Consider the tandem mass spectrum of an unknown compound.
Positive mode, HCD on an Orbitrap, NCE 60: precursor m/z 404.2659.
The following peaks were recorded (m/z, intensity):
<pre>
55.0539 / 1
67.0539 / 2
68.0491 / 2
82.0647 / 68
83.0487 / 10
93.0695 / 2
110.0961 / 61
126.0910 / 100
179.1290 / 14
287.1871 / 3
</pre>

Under [M+H]+, neutral M equals 404.2659 - 1.0073 = 403.2586 Da.
Of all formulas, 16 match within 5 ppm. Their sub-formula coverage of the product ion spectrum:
C21H33N5O3 +0.7 ppm, 100%
C21H41NO2S2 +1.9 ppm, 95%
C18H34FN5O4 -2.1 ppm, 99%
C16H34ClN9O +2.8 ppm, 99%
C15H34N9O2P +3.3 ppm, 100%
Fragment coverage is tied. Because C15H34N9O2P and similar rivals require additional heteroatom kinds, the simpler C21H33N5O3 is chosen (+0.7 ppm; RDBE 8).
Going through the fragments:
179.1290 C9H15N4+, loss of C12H19NO3
126.0910 C7H12NO+, loss of C14H22N4O2
110.0961 C7H12N+, loss of C14H22N4O3
83.0487 C5H7O+, loss of C16H27N5O2
82.0647 C5H8N+, loss of C16H26N4O3
Fragments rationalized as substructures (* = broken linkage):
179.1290 *N1C2CCC1CC(n1cncn1)C2
110.0961 *C1CC2CCC(C1)N2*
82.0647 *C1CCN(*)CC1
Result: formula C21H33N5O3, SMILES CC(C)(C)OC(=O)N1CCC(CC(=O)N2C3CCC2CC(n2cncn2)C3)CC1
The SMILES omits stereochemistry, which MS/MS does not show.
